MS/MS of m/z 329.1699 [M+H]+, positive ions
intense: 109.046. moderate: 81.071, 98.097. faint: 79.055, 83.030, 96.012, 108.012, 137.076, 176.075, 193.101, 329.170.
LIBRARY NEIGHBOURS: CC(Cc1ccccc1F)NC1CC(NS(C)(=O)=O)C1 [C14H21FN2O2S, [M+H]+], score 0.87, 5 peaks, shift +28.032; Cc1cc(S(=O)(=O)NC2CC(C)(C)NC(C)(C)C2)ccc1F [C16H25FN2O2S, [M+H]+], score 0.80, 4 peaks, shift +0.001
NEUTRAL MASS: 328.1621
FORMULA: C16H25FN2O2S
PRECURSOR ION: C16H26FN2O2S+
FRAGMENTS: 109.046 C7H6F+, 98.097 C6H12N+, 81.071 C6H9+
SMILES: CC(Cc1ccccc1F)NCC1CCCC1NS(C)(=O)=O
INSTRUMENT: Bruker timsTOF Pro 2
COLLISION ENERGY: 40 eV
CCS: 173.2
